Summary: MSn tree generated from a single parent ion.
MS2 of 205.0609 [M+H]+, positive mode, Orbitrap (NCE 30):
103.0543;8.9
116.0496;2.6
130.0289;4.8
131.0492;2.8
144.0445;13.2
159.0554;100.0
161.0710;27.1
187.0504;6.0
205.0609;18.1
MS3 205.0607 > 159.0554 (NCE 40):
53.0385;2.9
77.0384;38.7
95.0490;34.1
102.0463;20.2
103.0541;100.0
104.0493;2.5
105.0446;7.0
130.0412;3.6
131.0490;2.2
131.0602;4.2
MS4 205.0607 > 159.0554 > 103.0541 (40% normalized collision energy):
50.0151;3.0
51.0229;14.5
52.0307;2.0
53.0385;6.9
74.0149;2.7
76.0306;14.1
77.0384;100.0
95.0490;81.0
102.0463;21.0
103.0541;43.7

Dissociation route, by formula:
C10H9N2O3+ -(CH2O2)-> C9H7N2O+ -(CN2O)-> C8H7+
Formula	C10H8N2O3
Smiles	[nH]1nc(CC(=O)O)c2ccccc2c1=O
